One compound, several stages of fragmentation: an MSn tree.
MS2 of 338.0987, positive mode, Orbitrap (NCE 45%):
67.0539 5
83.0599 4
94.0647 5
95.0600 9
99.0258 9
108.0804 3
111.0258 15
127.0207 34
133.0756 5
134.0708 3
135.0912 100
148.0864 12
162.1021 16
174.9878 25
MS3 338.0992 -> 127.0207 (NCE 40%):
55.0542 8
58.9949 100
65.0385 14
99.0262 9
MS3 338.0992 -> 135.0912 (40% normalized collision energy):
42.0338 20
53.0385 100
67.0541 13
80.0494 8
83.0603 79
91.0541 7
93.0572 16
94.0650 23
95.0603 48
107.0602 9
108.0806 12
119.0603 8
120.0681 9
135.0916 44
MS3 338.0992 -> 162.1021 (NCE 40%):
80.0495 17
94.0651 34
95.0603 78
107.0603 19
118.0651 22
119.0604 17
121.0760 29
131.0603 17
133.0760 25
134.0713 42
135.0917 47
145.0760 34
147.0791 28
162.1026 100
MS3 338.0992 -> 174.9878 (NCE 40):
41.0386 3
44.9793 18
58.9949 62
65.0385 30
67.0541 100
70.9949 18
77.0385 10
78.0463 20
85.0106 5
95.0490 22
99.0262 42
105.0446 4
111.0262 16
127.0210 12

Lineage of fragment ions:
C15H20N3O2S2+ -(C7H9NO2S2)-> C8H11N2+
C15H20N3O2S2+ -(C6H8O2S2)-> C9H12N3+
C15H20N3O2S2+ -(C9H13N3)-> C6H7O2S2+
1. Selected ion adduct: [M+H]+
2. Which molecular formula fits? C15H19N3O2S2
3. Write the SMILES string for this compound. Cc1cc(C)c(S(=O)(=O)N2CCC=C(c3cnn(C)c3)C2)s1
